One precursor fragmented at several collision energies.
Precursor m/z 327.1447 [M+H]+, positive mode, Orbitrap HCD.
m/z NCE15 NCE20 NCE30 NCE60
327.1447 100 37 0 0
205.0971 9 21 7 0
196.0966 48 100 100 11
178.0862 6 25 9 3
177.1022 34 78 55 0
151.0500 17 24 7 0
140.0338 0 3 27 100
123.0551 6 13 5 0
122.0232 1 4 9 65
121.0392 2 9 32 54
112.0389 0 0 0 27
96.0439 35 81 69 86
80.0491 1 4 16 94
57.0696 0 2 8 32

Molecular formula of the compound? C17H18N4O3
Output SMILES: CC(C)Cn1cccc(-c2nc(Cn3ccccc3=O)no2)c1=O
